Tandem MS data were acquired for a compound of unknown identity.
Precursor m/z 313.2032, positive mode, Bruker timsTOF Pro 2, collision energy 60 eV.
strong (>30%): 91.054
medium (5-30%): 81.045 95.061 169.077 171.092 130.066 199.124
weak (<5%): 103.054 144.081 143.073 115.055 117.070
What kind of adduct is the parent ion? [M+H]+
Exact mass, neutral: 312.1950
Report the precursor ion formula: C18H25N4O+
List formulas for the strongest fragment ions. 199.124 C13H15N2+, 103.054 C8H7+, 95.061 C5H7N2+, 91.054 C7H7+, 81.045 C4H5N2+
The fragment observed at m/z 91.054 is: C7H7+
The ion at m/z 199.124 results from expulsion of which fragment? C5H10N2O
Diagnostic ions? 91.054 = benzyl/tropylium
Provide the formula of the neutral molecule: C18H24N4O
Note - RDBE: 9
Moieties: urea; benzene ring; pyrrolidine; imidazole
Annotation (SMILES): O=C(NCc1nccn1CCCc1ccccc1)N1CCCC1
